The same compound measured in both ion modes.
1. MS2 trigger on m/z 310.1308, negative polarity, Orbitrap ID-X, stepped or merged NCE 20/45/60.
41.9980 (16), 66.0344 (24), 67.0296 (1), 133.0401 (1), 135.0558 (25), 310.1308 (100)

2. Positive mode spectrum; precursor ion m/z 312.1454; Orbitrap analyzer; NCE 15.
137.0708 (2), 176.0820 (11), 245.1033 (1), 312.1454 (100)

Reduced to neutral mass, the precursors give 311.1381 from 310.1308 as [M-H]-, 311.1381 from 312.1454 as [M+H]+.
1. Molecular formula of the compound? C16H17N5O2
2. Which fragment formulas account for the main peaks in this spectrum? from the [M+H]+ precursor, 176.0820 C9H10N3O+
3. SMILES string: O=C(Nc1cnc(CC2CC2)nc1)c1cc(=O)[nH]c(C2CC2)n1
